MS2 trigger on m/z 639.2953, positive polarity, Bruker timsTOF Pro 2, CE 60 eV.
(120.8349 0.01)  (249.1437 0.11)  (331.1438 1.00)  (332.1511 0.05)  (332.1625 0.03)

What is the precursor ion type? [2M+Na]+. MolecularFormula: C16H21FN2O3.
